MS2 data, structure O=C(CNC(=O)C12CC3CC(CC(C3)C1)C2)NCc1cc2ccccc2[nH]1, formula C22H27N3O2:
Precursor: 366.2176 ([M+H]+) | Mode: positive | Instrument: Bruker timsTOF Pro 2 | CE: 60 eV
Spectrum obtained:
135.1173 (357) 130.0658 (1000) 128.0501 (21) 103.0547 (77) 93.0704 (31) 79.0545 (21) 77.0390 (43)
CCS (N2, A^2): 189.8
